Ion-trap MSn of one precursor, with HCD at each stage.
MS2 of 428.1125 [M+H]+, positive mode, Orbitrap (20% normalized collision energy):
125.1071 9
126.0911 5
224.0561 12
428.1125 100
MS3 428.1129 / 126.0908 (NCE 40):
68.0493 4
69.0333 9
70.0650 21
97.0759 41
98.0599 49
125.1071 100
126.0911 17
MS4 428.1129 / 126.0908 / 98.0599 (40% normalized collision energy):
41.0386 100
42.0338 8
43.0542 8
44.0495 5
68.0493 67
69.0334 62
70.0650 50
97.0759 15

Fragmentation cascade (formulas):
C18H26N3O3S3+, minus C11H14N2O2S3 gives C7H12NO+, minus C2H4 gives C5H8NO+
Q: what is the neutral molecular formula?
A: C18H25N3O3S3
Q: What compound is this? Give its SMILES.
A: CC(C)(C)c1csc(-c2csc(S(=O)(=O)NCCCN3CCCC3=O)c2)n1
